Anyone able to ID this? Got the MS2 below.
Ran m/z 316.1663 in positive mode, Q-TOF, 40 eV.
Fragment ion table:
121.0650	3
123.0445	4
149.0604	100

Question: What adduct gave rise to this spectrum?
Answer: [M+H]+
Question: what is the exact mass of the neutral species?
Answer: 315.1583
Question: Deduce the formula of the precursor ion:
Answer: C17H22N3O3+
Question: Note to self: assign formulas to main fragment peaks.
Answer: 149.0604 C9H9O2+; 123.0445 C7H7O2+; 121.0650 C8H9O+
Question: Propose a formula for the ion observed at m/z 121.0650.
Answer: C8H9O+
Question: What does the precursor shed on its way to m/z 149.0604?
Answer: C8H13N3O
Question: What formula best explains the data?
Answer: C17H21N3O3
Question: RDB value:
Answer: 9
Question: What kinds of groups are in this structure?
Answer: methoxy; tertiary amine; benzene ring; pyrrolidine; imidazole
Question: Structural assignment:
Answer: COC1CC(c2ncc[nH]2)N(Cc2ccc3c(c2)OCCO3)C1
